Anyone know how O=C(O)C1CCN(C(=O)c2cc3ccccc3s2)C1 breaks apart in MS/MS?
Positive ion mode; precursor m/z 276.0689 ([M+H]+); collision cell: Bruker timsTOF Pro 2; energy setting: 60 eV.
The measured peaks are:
dominant, over 30%: m/z 89.039; 133.011 [C8H5S+]
intermediate, 5 to 30%: m/z 161.006 [C9H5OS+]
minor, up to 5%: m/z 135.007
